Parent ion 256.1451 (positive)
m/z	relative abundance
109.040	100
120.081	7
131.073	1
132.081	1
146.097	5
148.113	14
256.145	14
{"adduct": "[M+H]+", "candidate_formulas": "C12H18FN3O2 (-1.9 ppm), C15H17N3O (+2.6 ppm), C14H22ClNO (-4.6 ppm), C9H19F2N3O3 (-6.4 ppm), C10H17F4N3 (+7.7 ppm); 11 CHNOPSFCl formulas within 10 ppm", "formula": "C15H17N3O", "fragments": "148.113 C10H14N+, 120.081 C8H10N+, 109.040 C5H5N2O+", "smiles": "Cc1ccc2c(c1)CCCN2C(=O)c1cc(C)n[nH]1", "instrument": "Bruker timsTOF Pro 2", "collision_energy": "20/40/60 eV combined", "ccs": "156.6"}
